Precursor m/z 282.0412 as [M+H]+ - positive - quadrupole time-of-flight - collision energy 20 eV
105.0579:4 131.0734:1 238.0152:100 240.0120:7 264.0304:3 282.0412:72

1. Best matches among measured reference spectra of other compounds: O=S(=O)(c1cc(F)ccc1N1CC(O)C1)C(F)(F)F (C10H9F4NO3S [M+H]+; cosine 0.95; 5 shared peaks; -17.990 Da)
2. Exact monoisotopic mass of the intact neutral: 281.0333
3. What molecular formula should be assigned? C10H10F3NO3S
4. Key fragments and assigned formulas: 238.0152 C8H7F3NO2S+
5. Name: 1-(2-trifluoromethanesulfonylphenyl)azetidin-3-ol
6. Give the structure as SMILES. O=S(=O)(c1ccccc1N1CC(O)C1)C(F)(F)F
